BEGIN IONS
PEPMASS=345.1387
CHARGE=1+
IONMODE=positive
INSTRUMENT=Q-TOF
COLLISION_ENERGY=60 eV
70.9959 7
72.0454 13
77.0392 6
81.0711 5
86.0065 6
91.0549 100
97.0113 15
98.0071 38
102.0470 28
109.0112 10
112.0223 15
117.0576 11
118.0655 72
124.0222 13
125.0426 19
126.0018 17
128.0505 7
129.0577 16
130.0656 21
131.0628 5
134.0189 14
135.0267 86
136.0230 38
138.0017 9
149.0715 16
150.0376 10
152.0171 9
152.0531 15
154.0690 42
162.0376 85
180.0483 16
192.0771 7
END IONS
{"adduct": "[M+H]+", "formula": "C17H20N4O2S", "smiles": "CN(C)C(=O)c1ccnc(NC(=O)c2scnc2C2CCCC2)c1"}
